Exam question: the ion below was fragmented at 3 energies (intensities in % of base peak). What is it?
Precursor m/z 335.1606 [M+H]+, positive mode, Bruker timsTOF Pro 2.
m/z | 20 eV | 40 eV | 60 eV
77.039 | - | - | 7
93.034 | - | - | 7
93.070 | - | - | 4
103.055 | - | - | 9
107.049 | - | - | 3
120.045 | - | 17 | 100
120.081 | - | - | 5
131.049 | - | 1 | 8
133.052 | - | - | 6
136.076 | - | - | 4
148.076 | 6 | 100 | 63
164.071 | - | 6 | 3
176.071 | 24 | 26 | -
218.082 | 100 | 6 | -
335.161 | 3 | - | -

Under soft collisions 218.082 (C12H12NO3+) leads; under hard collisions 120.045 (C7H6NO+) leads.
Interpreted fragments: 218.082 C12H12NO3+, 176.071 C10H10NO2+, 148.076 C9H10NO+, 120.045 C7H6NO+. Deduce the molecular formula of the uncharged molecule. C17H22N2O5. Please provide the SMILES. C1(C)Oc2ccccc2N(CCC(=O)NC(C(=O)O)C(C)C)C1=O.
